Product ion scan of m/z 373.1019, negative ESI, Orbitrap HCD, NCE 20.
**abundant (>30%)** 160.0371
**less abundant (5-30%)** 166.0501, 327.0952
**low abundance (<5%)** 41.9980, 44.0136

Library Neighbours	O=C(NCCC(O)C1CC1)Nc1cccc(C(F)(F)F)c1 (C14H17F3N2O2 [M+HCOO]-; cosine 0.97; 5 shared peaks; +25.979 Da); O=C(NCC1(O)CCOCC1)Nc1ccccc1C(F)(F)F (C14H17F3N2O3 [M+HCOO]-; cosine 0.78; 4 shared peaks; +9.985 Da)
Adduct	[M+HCOO]-
Candidate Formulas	C15H15F3N2O3 (+0.7 ppm), C21H16N2S (+0.8 ppm), C20H18ClFO (+2.1 ppm), C20H21ClS (-4.7 ppm); 39 CHNOPSFCl formulas within 5 ppm
Formula	C15H15F3N2O3
Fragments	327.0952 C15H14F3N2O3-; 44.0136 CH2NO-
Neutral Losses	CH2O2 (formic acid from the adduct) to 327.0952
Smiles	OC(CCNC(=O)Nc1ccc(C(F)(F)F)cc1)c1ccco1
